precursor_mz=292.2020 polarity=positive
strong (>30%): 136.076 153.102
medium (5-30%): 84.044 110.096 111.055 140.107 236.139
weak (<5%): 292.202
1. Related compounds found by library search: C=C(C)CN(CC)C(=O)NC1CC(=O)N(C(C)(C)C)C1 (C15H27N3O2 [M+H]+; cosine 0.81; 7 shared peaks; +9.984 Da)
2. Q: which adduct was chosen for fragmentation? [M+H]+
3. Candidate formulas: C16H25N3O2 (+0.2 ppm), C11H26ClN7 (+3.1 ppm), C13H26FN3O3 (-3.8 ppm); 4 CHNOPSFCl formulas within 5 ppm
4. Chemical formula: C16H25N3O2
5. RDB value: 6
6. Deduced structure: O=C(NC1CC(=O)N(C(C)(C)C)C1)c1cccn1C(C)C
7. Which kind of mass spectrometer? Orbitrap ID-X
8. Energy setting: 20% (normalized)
